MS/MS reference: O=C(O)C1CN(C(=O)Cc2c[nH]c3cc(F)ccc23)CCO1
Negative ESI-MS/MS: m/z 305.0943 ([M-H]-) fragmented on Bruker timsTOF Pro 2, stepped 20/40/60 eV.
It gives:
130.0504 | 100 C5H8NO3-; 174.0366 | 34 C10H5FNO-; 305.0974 | 31; 146.0410 | 16 C9H5FN-; 217.0766 | 10; 192.0123 | 5; 193.0170 | 5; 217.0812 | 4
Ion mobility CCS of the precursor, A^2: 172.8
